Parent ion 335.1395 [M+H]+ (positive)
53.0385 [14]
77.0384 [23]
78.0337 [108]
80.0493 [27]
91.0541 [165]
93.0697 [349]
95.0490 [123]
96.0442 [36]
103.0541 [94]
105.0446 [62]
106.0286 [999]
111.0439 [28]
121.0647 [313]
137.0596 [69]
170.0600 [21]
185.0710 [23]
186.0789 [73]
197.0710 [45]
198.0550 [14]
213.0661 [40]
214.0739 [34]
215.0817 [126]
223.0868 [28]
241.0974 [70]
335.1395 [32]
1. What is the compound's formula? C20H18N2O3
2. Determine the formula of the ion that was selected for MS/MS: C20H19N2O3+
3. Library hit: N-[3-(2-phenoxyethoxy)phenyl]nicotinamide
4. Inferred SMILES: O(CCOc1cccc(NC(=O)c2cccnc2)c1)c1ccccc1
5. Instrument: Orbitrap ID-X
6. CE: NCE 45
